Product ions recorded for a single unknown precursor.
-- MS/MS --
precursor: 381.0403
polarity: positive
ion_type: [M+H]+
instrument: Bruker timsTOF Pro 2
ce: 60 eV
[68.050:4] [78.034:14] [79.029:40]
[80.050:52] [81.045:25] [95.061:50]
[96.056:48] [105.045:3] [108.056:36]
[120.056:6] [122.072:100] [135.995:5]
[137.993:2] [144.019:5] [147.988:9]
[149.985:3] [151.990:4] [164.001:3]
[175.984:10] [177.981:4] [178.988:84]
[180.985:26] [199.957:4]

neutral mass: 380.0322
precursor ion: C13H13ClF3N4O2S+
fragments: 178.988 C7H3ClF3+, 122.072 C6H8N3+, 96.056 C4H6N3+
formula: C13H12ClF3N4O2S
rdbe: 8
groups: aniline nitrogen, sulfonamide, benzene ring, pyrimidine, trifluoromethyl, aryl chloride
smiles: O=S(=O)(NCCNc1ncccn1)c1ccc(Cl)cc1C(F)(F)F
